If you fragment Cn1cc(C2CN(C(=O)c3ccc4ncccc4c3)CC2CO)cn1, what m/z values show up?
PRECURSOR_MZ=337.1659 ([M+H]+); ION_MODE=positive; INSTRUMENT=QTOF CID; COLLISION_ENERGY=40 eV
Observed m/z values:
large (30-100%) at m/z 156.045 [C10H6NO+].
medium (5-30%) at m/z 128.050 [C9H6N+] 158.061 [C10H8NO+] 130.065 [C9H8N+].
small (0-5%) at m/z 337.167 [C19H21N4O2+] 95.061 [C5H7N2+] 135.092 [C8H11N2+].
CCS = 189.7
